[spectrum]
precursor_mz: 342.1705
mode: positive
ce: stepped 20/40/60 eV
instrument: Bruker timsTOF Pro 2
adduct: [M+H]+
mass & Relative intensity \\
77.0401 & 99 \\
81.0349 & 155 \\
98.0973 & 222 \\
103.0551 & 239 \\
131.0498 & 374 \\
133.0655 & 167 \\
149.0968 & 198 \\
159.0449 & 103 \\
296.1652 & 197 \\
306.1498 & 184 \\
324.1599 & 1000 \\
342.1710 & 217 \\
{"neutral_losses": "H2O (water) to 324.1599", "formula": "C20H23NO4", "smiles": "O=C(O)c1ccccc1CCC(=O)N1CCCCCC1c1ccco1"}
